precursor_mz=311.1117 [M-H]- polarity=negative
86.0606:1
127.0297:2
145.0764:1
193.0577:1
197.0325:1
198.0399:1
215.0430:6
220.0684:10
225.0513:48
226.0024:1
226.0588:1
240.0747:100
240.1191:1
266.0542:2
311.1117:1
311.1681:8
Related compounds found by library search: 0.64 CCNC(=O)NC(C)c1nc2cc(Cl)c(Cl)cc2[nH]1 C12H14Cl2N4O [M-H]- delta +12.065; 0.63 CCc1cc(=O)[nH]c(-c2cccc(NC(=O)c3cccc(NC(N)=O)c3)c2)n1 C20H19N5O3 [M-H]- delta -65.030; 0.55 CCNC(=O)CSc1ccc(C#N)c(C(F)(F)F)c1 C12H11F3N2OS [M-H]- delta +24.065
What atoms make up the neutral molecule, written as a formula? C14H15F3N4O
Exercise: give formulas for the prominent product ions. 240.0747 C11H9F3N3-, 220.0684 C11H8F2N3-
Structural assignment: CCNC(=O)CN(C)c1nc(C(F)(F)F)nc2ccccc12
Instrument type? Orbitrap ID-X
CE: NCE 30%
